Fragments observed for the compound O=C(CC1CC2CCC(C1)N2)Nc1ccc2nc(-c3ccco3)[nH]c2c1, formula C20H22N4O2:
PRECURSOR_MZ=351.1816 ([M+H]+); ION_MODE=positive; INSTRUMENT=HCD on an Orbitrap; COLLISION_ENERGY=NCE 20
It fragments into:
109.1011 4
152.1069 82
200.0818 100
226.0614 2
242.0925 3
334.1550 14
351.1812 77
